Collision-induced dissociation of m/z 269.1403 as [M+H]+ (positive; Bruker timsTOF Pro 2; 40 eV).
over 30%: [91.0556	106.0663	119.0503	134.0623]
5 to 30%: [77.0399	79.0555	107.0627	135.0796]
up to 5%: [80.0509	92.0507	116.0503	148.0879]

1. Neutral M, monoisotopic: 268.1324
2. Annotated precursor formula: C15H17N4O+
3. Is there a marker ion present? 91.0556 = benzyl/tropylium, 77.0399 = phenyl
4. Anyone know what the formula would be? C15H16N4O
5. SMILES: n1cncc2c1CN(Cc1cccc(C(N)=O)c1)CC2
6. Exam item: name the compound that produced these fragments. 3-({5H,6H,7H,8H-pyrido[3,4-d]pyrimidin-7-yl}methyl)benzamide
